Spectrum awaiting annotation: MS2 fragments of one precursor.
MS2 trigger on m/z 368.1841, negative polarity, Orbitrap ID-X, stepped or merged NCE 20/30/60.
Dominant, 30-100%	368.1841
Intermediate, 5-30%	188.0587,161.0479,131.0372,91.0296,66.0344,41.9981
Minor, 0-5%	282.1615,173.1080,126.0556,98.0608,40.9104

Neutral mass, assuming [M-H]-: 368.1841 + 1.0073 = 369.1914 Da.
Tolerance 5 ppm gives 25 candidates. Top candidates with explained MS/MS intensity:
C18H23N7O2 +0.1 ppm, 96%
C15H24FN7O3 -3.0 ppm, 96%
C17H27N3O6 +3.8 ppm, 92%
C16H28N5O3P -4.3 ppm, 96%
Parsimony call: C18H23N7O2 (+0.1 ppm, RDBE 11) beats C15H24FN7O3, which covers the fragments equally but needs more heteroatom kinds.
The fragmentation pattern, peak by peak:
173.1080 C11H13N2-, loss of C7H9N5O2
126.0556 C6H8NO2-, loss of C12H14N6
66.0344 C4H4N-, loss of C14H18N6O2
41.9981 CNO-, loss of C17H22N6O; cyanate
Suggested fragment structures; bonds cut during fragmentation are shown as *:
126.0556 *NC(=O)C1=CCOCC1
These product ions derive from O=C(NCC12CCCC1CN(c1ccc3nnnn3n1)C2)C1=CCOCC1, molecular formula C18H23N7O2.
